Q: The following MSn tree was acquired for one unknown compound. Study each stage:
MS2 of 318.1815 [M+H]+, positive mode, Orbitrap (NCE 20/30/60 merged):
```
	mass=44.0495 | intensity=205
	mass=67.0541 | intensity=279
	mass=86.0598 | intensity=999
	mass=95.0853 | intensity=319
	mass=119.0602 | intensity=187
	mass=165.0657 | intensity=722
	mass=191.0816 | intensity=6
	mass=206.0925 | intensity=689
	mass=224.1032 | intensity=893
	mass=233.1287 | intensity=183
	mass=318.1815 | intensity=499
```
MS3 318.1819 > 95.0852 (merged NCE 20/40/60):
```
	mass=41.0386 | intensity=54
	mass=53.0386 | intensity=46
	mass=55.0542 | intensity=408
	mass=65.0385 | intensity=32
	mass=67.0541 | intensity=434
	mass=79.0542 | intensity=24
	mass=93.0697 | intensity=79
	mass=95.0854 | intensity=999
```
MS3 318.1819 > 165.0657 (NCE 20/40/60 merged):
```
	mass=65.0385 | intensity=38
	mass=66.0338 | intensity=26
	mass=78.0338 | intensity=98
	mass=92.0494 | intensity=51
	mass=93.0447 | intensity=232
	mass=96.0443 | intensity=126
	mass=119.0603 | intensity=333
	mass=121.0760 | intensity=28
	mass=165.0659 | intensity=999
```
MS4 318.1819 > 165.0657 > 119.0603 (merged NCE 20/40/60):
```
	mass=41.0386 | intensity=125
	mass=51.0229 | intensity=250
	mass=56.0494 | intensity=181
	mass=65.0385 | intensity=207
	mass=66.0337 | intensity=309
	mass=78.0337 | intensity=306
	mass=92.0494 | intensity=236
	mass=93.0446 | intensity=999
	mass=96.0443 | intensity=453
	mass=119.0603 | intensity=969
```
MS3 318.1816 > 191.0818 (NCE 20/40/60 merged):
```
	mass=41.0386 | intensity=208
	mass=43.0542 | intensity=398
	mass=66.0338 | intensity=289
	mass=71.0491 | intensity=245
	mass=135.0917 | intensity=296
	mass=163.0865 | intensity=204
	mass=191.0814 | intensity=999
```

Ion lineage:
C17H24N3O3+ -(C10H13N3O3)-> C7H11+
C17H24N3O3+ -(C9H15NO)-> C8H9N2O2+ -(CH2O2)-> C7H7N2+
C17H24N3O3+ -(C7H13NO)-> C10H11N2O2+
FORMULA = C17H23N3O3
SMILES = CC(=O)N1CCN(c2cccc(C(=O)O)n2)CC12CCCCC2
